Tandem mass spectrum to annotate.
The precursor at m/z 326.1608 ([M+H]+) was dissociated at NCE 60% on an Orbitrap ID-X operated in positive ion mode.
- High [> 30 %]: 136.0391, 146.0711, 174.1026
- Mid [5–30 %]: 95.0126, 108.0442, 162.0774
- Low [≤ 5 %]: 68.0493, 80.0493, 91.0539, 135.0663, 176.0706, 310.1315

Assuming [M+H]+, what neutral mass results? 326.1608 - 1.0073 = 325.1535 Da.
15 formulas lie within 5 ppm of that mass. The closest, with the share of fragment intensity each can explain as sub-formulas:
C17H19N5O2 -1.1 ppm, 99%
C12H20ClN9 +1.6 ppm, 78%
C9H21ClFN9O -2.0 ppm, 47%
C14H20FN5O3 -4.6 ppm, 100%
Parsimony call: C17H19N5O2 (-1.1 ppm, RDBE 11) beats C14H20FN5O3, which covers the fragments equally but needs more heteroatom kinds.
The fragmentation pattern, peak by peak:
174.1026 C10H12N3+, loss of C7H8N2O2
146.0711 C8H8N3+, loss of C9H12N2O2
136.0391 C7H6NO2+, loss of C10H14N4
108.0442 C6H6NO+, loss of C11H14N4O
Parts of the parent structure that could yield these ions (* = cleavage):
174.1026 *CCc1nc2cccnc2n1CC
146.0711 *c1nc2cccnc2n1CC
136.0391 *C(=O)c1ccc(OC)nc1
108.0442 *c1ccc(OC)nc1
This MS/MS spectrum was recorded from CCn1c(CCNC(=O)c2ccc(OC)nc2)nc2cccnc21, which has the formula C17H19N5O2.
